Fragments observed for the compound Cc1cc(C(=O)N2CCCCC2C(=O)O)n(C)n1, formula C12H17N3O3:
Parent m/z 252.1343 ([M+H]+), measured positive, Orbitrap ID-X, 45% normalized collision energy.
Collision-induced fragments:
56.049 6 C3H6N+
69.070 14 C5H9+
84.081 31 C5H10N+
97.076 12 C5H9N2+
112.076 5 C6H10NO+
123.024 3
123.055 100 C6H7N2O+
125.071 3 C6H9N2O+
128.071 13 C6H10NO2+
141.066 9
208.145 3 C11H18N3O+
252.135 5 C12H18N3O3+
